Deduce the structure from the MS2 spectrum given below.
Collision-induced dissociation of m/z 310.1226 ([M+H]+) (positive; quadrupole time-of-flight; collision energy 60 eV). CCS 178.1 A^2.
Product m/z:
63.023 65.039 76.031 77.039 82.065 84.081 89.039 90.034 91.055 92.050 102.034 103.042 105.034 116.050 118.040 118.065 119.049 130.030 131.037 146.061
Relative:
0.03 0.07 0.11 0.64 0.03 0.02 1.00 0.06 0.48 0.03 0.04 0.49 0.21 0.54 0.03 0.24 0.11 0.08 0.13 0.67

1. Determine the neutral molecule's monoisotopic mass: 309.1147
2. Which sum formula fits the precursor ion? C14H20N3O3S+
3. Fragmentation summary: 146.061 C9H8NO+; 116.050 C8H6N+; 103.042 C7H5N+; 89.039 C7H5+; 77.039 C6H5+
4. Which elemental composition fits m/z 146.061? C9H8NO+
5. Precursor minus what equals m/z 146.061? C5H12N2O2S
6. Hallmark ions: 91.055 = benzyl/tropylium, 77.039 = phenyl
7. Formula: C14H19N3O3S
8. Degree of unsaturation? 7
9. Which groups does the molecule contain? methoxy, tertiary amine, nitrile, sulfonamide, benzene ring, piperidine
10. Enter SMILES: COc1cc(CN2CCCC(S(N)(=O)=O)C2)ccc1C#N
